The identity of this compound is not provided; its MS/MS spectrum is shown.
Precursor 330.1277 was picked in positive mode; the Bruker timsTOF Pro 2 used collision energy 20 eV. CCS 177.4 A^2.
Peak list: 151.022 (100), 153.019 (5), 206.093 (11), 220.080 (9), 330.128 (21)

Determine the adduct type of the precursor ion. [M+H]+
Monoisotopic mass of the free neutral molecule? 329.1198
Which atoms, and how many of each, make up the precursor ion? C17H20N3O2S+
List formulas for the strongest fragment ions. 220.080 C12H14NOS+, 206.093 C10H12N3O2+, 151.022 C8H7OS+
Ion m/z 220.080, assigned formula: C12H14NOS+
Which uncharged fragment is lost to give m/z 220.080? C5H6N2O
Best-fit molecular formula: C17H19N3O2S
Sum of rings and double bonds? 10
Which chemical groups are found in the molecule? amide; pyrrolidine; thiophene
Inferred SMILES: C1(c2noc(C3CC3)n2)CCCN1C(=O)c1cc2c(s1)CCC2
